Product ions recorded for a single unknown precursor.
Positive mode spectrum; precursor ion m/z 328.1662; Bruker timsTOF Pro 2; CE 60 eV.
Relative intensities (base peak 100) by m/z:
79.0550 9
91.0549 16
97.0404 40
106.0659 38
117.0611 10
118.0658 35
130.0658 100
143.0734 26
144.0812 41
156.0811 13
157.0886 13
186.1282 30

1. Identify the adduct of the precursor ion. [M+H]+
2. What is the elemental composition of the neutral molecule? C18H21N3O3
3. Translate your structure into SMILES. Cc1noc(COCC(=O)N2CC3(CCCC3)c3ccccc32)n1
